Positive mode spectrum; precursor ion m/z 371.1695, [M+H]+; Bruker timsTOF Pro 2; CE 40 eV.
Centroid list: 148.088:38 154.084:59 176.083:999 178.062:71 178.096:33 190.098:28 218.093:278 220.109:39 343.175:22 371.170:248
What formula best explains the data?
C17H21F3N4O2
Tentative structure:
Cc1nc2cc(O)nn2c(C)c1CCC(=O)N1CCC(C(F)(F)F)CC1
